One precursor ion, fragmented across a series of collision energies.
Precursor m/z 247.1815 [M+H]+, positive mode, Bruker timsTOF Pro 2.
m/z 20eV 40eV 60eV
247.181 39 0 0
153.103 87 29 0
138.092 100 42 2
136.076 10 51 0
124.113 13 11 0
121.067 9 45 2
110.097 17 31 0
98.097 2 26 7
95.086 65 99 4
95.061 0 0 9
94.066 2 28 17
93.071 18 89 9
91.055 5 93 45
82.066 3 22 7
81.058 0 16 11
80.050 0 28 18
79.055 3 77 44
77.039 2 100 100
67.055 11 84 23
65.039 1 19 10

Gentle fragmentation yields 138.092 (C8H12NO+) as the main ion, while stronger fragmentation makes 77.039 (C6H5+) the main ion.
Fragments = 153.103 C8H13N2O+, 138.092 C8H12NO+, 136.076 C8H10NO+, 124.113 C8H14N+, 121.067 C8H9O+, 110.097 C7H12N+, 98.097 C6H12N+, 95.086 C7H11+
Formula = C15H22N2O
Smiles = CC(NCc1noc2c1CCCC2)C1CC12CC2
